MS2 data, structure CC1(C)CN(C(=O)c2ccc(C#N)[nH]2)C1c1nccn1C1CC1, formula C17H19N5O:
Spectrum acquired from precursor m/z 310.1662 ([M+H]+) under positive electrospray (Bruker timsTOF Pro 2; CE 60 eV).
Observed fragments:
[67.0424,0.04]
[80.0500,0.14]
[81.0454,0.07]
[82.0531,0.32]
[82.0656,0.13]
[91.0297,0.15]
[95.0609,0.06]
[106.0526,0.08]
[107.0608,1.00]
[109.0756,0.03]
[119.0243,0.25]
[119.0608,0.10]
[120.0688,0.02]
[121.0767,0.29]
[122.0841,0.57]
[133.0762,0.13]
[135.0921,0.03]
[147.0922,0.06]
[159.0917,0.04]
[163.1234,0.19]
CCS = 177.7
